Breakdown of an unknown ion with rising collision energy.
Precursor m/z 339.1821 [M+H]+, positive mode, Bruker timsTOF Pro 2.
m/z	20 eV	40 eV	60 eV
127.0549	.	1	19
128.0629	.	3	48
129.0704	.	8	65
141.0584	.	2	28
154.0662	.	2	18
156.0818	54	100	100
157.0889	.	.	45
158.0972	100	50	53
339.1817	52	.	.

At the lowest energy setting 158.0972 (C11H12N+) is the base peak; at the highest, 156.0818 (C11H10N+) is.
Determine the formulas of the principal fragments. 158.0972 C11H12N+; 157.0889 C11H11N+; 156.0818 C11H10N+; 154.0662 C11H8N+; 141.0584 C10H7N+; 127.0549 C10H7+. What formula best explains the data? C19H22N4O2. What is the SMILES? Cc1ccc2ncc(CN3CC(C)OC(c4nnc(C)o4)C3)cc2c1.
